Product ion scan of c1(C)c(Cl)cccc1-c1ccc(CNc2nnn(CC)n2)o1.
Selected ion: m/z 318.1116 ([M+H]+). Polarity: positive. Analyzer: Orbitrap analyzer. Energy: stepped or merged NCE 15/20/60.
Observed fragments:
m/z (Th);RA
126.0770;1.00
98.0709;0.09
70.0396;0.08
42.0336;0.05
205.0416;0.03
